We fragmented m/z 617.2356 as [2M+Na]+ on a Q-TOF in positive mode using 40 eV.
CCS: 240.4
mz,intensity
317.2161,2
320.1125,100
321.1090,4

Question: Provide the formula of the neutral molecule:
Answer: C15H15N5O2
Question: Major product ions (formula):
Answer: 320.1125 C15H15N5NaO2+
